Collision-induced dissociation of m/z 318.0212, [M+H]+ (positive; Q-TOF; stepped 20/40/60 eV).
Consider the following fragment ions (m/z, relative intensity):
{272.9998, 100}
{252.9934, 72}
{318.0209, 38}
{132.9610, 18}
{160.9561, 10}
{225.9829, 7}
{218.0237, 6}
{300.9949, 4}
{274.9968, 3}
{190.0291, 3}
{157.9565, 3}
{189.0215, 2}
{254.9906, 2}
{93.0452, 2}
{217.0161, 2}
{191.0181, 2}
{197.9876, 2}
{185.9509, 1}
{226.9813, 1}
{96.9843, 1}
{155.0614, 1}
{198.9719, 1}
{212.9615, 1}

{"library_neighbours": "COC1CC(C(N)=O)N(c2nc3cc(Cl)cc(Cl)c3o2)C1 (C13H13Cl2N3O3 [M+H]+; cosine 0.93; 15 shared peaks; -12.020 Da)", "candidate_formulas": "C6H7F4N7S2 (-0.4 ppm), C12H10Cl2FN3O2 (+1.6 ppm), C8H2F3N7O4 (+6.0 ppm); 76 CHNOPSFCl formulas within 10 ppm", "formula": "C12H10Cl2FN3O2", "precursor_ion": "C12H11Cl2FN3O2+", "fragments": "300.9949 C12H8Cl2FN2O2+; 272.9998 C11H8Cl2FN2O+; 252.9934 C11H7Cl2N2O+", "smiles": "NC(=O)C1CC(F)CN1c1nc2cc(Cl)cc(Cl)c2o1"}
